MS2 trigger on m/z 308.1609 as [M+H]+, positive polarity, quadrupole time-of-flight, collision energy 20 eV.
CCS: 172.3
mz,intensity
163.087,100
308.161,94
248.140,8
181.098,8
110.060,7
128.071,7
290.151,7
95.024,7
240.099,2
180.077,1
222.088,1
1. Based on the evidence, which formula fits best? C15H21N3O4
2. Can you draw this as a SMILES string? C1CCC(n2ccc(C(=O)N3CCOC(CC(=O)O)C3)n2)C1
